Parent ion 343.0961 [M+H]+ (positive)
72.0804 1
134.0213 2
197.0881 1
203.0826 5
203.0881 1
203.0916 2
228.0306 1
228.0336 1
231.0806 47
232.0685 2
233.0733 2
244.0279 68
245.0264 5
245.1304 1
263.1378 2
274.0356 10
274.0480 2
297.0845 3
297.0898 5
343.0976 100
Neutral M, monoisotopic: 342.0886. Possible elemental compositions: C11H20Cl2F4N2O (-0.2 ppm), C14H18N2O6S (+0.8 ppm), C13H13F3N6S (+4.0 ppm), C16H16F2O6 (-7.8 ppm), C10H14N8O4S (+8.6 ppm); 104 CHNOPSFCl formulas within 10 ppm. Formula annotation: C14H18N2O6S. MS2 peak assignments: 297.0898 C13H17N2O4S+, 244.0279 C9H10NO5S+, 231.0806 C9H15N2O3S+. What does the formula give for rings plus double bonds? 7. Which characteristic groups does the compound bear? carboxylic acid; amide; sulfonamide; pyrrolidine; furan. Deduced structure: C1CCCN1C(=O)C1CCCN1S(=O)(=O)c1ccc(C(=O)O)o1. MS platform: Bruker timsTOF Pro 2. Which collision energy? 20 eV. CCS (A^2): 170.4.
